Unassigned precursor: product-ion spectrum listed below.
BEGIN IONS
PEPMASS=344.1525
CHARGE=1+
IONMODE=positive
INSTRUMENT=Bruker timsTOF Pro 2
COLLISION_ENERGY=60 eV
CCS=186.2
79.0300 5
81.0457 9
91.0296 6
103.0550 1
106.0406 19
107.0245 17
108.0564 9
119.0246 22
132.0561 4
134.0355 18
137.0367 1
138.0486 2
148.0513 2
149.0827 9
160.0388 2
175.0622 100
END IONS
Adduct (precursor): [M+H]+. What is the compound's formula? C17H18FN5O2. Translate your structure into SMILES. COc1ccc(C(C)NC(=O)Nc2ccc3nc(C)nn3c2)cc1F.
